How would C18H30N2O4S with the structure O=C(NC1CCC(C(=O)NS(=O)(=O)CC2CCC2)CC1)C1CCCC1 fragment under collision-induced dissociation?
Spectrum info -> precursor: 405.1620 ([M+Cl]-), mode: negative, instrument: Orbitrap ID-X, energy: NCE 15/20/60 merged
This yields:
369.185;1.00
148.044;0.48
41.998;0.20
219.150;0.09
79.981;0.08
78.973;0.02
237.161;0.02
